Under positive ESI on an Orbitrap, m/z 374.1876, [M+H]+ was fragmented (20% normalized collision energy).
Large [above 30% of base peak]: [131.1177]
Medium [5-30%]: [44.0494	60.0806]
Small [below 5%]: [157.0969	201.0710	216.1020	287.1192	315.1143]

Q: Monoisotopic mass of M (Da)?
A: 373.1802
Q: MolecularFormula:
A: C20H24FN3O3
Q: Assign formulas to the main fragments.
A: 315.1143 C17H16FN2O3+; 131.1177 C6H15N2O+; 60.0806 C3H10N+; 44.0494 C2H6N+
Q: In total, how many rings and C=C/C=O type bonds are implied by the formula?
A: 10
Q: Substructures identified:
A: amide; urea; benzene ring; aryl fluoride
Q: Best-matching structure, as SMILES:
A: C(C)(NC(=O)NCc1cccc(Oc2ccccc2F)c1)C(=O)NCCC
